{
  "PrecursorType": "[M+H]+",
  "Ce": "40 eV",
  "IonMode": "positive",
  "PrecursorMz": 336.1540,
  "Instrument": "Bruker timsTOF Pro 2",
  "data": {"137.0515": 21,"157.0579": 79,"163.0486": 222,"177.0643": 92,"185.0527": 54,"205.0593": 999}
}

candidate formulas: C9H24ClF2N7S (-1.0 ppm), C16H24ClF2NO2 (+1.1 ppm), C14H20F3N3O3 (+3.1 ppm), C9H21ClF3N7O (+5.7 ppm); 45 CHNOPSFCl formulas within 10 ppm
formula: C14H20F3N3O3
fragments: 205.0593 C8H8F3N2O+, 177.0643 C7H8F3N2+, 163.0486 C6H6F3N2+
smiles: CC(C)CC(NC(=O)CC(c1nccn1C)C(F)(F)F)C(=O)O
